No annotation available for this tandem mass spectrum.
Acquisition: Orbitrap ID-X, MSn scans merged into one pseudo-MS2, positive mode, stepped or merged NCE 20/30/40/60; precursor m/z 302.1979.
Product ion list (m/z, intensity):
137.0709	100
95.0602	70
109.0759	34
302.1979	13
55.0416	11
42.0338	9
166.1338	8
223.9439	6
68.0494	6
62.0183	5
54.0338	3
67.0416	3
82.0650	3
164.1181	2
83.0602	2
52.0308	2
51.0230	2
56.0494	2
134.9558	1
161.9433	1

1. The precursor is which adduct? [M+H]+
2. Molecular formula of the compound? C16H23N5O
3. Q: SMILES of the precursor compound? Cc1cc(C2CCN(C(=O)CCc3ccn(C)n3)CC2)n[nH]1
